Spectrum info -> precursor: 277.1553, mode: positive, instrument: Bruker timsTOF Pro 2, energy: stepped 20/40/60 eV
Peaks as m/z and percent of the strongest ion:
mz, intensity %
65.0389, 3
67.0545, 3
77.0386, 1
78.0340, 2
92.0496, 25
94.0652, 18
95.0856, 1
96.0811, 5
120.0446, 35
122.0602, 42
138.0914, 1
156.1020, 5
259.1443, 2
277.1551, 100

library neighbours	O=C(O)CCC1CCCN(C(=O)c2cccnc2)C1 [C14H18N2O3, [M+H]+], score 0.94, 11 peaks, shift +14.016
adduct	[M+H]+
neutral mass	276.1474
candidate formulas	C12H21FN2O4 (-1.9 ppm), C15H20N2O3 (+2.3 ppm), C14H25ClO3 (-4.3 ppm); 14 CHNOPSFCl formulas within 10 ppm
formula	C15H20N2O3
fragments	122.0602 C7H8NO+, 120.0446 C7H6NO+, 92.0496 C6H6N+
smiles	Cc1cncc(C(=O)N2CCCC(CCC(=O)O)C2)c1
name	3-[1-(5-methylpyridine-3-carbonyl)piperidin-3-yl]propanoic acid
